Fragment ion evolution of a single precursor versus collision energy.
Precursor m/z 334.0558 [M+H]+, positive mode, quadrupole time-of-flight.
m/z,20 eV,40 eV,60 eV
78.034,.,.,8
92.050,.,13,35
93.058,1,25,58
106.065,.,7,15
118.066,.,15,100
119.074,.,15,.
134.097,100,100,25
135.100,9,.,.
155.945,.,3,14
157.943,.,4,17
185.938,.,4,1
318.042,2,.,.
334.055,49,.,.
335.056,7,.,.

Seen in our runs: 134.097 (C9H12N+) tops the low-energy scan, 118.066 (C8H8N+) tops the high-energy scan.
{"fragments": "155.945 C5H3BrN+; 134.097 C9H12N+; 119.074 C8H9N+; 118.066 C8H8N+; 93.058 C6H7N+; 92.050 C6H6N+", "formula": "C15H16BrN3O", "smiles": "Brc1cncc(C(=O)NC(c2ccccn2)C(C)C)c1", "name": "5-bromo-N-[2-methyl-1-(pyridin-2-yl)propyl]pyridine-3-carboxamide"}
